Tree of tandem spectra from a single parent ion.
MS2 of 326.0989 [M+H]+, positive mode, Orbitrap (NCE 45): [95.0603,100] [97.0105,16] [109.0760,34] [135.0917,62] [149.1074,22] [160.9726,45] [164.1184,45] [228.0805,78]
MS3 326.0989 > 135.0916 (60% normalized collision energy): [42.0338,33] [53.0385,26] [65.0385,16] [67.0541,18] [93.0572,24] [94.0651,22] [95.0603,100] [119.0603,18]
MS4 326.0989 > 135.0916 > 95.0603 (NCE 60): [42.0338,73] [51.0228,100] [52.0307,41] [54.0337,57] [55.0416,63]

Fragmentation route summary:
C14H20N3O2S2+ -(C6H9NO2S2)-> C8H11N2+ -(C3H4)-> C5H7N2+
Composition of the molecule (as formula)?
C14H19N3O2S2
Structure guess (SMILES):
Cc1ccc(S(=O)(=O)N2CCCC(c3ccn(C)n3)C2)s1
